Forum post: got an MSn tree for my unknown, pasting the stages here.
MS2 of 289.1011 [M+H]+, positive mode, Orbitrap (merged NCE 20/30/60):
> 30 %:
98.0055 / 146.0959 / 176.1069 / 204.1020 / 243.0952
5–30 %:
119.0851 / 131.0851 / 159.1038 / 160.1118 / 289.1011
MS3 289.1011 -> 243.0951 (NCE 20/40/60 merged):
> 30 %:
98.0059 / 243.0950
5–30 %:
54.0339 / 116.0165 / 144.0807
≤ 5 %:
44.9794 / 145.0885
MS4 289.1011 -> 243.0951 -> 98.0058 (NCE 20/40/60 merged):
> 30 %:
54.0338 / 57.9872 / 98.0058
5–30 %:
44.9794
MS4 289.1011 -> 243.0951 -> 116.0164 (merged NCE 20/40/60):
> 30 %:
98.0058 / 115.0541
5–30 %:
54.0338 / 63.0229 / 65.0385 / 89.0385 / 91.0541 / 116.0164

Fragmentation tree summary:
C15H17N2O2S+ -(CH2O2)-> C14H15N2S+ -(C10H11N)-> C4H4NS+
Q: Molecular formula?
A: C15H16N2O2S
Q: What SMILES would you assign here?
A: Cc1cccc2c1CCN(Cc1nccs1)C2C(=O)O
